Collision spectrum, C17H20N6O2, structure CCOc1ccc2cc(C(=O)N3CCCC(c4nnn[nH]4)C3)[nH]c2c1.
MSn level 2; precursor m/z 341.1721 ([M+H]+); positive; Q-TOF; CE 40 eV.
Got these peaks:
105.0343 76
126.1033 21
132.0456 160 C8H6NO+
154.1098 55 C6H12N5+
160.0403 387 C9H6NO2+
160.0767 135 C10H10NO+
180.0891 22 C7H10N5O+
188.0715 999 C11H10NO2+
